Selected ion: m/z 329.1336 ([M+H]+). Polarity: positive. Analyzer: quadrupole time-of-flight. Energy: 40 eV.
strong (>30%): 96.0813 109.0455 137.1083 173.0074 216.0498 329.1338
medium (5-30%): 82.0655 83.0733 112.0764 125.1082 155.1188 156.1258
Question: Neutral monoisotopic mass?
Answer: 328.1257
Question: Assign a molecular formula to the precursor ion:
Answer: C15H22FN2O3S+
Question: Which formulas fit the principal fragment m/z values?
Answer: 216.0498 C9H11FNO2S+, 173.0074 C7H6FO2S+, 155.1188 C8H15N2O+, 125.1082 C7H13N2+, 109.0455 C7H6F+, 96.0813 C6H10N+, 83.0733 C5H9N+, 82.0655 C5H8N+
Question: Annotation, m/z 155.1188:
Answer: C8H15N2O+
Question: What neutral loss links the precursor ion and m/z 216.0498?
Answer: C6H11NO
Question: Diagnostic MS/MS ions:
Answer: 109.0455 = fluorobenzyl
Question: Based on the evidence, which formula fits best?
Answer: C15H21FN2O3S
Question: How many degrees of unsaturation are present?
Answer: 6
Question: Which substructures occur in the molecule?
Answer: tertiary amine; sulfonamide; benzene ring; piperidine; morpholine; aryl fluoride
Question: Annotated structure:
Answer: Cc1cccc(F)c1S(=O)(=O)N1CCOC2CCN(C)CC21
